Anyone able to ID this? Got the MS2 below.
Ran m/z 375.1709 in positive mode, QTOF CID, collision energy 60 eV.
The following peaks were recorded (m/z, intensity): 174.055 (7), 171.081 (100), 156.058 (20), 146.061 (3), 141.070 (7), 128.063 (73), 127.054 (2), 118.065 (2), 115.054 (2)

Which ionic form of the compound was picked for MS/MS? [M+H]+
If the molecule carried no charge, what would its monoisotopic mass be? 374.1630
Deduce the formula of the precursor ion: C23H23N2O3+
Which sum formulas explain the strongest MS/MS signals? 171.081 C12H11O+, 156.058 C11H8O+, 128.063 C10H8+
What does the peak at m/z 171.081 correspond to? C12H11O+
Formula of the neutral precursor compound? C23H22N2O3
What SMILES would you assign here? COc1ccc2cc(CN(C)C(=O)c3ccc4c(c3)CCC(=O)N4)ccc2c1
